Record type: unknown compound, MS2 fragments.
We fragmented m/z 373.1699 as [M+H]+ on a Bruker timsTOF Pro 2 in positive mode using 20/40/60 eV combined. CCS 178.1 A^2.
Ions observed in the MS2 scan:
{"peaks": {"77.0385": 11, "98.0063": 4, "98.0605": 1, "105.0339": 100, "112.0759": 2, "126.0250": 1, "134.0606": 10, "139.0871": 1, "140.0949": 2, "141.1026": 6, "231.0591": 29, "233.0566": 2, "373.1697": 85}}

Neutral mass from [M+H]+: 373.1699 - 1.0073 = 372.1626 Da.
Elemental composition C19H24N4O2S (+1.7 ppm, RDBE 10), picked from 84 formulas within 10 ppm.
Interpreting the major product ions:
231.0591 C12H11N2OS+, loss of C7H14N2O
141.1026 C7H13N2O+, loss of C12H12N2OS
134.0606 C8H8NO+, loss of C11H17N3OS
105.0339 C7H5O+, loss of C12H20N4OS; benzoyl
98.0063 C4H4NS+, loss of C15H21N3O2
77.0385 C6H5+, loss of C13H20N4O2S; phenyl
Fragments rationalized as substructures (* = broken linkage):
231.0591 *Cc1csc(CNC(=O)c2ccccc2)n1
141.1026 *N1CCN2CCOCC2C1
134.0606 *CNC(=O)c1ccccc1
105.0339 *C(=O)c1ccccc1
The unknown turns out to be N-{[4-({octahydropyrazino[2,1-c][1,4]oxazin-8-yl}methyl)-1,3-thiazol-2-yl]methyl}benzamide; its formula is C19H24N4O2S and its SMILES is c1(CNC(=O)c2ccccc2)nc(CN2CCN3CCOCC3C2)cs1.
